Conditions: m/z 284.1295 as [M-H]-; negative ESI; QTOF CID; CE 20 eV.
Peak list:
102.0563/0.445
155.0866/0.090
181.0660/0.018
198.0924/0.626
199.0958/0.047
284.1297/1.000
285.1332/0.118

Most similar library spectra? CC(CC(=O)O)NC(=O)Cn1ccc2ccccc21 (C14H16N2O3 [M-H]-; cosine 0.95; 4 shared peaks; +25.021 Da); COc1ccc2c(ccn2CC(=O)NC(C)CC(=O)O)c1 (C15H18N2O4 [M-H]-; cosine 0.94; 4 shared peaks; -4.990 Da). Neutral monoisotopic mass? 285.1365. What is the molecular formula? C17H19NO3. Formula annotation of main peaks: 198.0924 C13H12NO-; 155.0866 C12H11-; 102.0563 C4H8NO2-. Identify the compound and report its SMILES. CC(CNC(=O)CCc1ccc2ccccc2c1)C(=O)O. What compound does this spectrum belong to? 2-methyl-3-[3-(naphthalen-2-yl)propanamido]propanoic acid.
